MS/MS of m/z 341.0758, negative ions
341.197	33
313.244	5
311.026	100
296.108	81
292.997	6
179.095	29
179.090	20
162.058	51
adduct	[M-H]-
neutral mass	342.0820
formula	C13H18N4O3S2
fragments	311.026 C11H11N4O3S2-
smiles	Cc1nc(S(=O)(=O)Nc2ccc(N=S(C)(C)=O)cc2)cn1C
instrument	Bruker timsTOF Pro 2
collision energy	20 eV
ccs	193.3
